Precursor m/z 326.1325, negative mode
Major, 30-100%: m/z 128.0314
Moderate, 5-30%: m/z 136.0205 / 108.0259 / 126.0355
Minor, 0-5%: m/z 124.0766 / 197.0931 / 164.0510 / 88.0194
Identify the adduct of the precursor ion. [M-H]-. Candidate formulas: C15H19F2N3O3 (+1.0 ppm), C18H21N3OS (-2.3 ppm), C13H27ClNO4P (+9.6 ppm); 42 CHNOPSFCl formulas within 10 ppm. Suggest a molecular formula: C15H19F2N3O3. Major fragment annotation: 197.0931 C9H13N2O3-, 136.0205 C7H3FNO-, 128.0314 C6H4F2N-, 124.0766 C7H10NO-, 108.0259 C6H3FN-. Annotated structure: C1CN(C(C)C(=O)Nc2cc(F)ccc2F)CC(O)(C(N)=O)C1. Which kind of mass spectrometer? Bruker timsTOF Pro 2. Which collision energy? 40 eV. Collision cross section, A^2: 170.7.
